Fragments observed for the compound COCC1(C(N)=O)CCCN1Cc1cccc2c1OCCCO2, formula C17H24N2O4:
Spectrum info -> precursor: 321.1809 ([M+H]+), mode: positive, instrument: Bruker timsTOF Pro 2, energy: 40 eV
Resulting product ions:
30-100%: 163.0762 [C10H11O2+]; 135.0446 [C8H7O2+] | 5-30%: 107.0496 [C7H7O+]; 117.0706 [C9H9+] | 0-5%: 79.0544 [C6H7+]; 123.0443 [C7H7O2+]; 77.0387 [C6H5+]; 91.0541 [C7H7+]
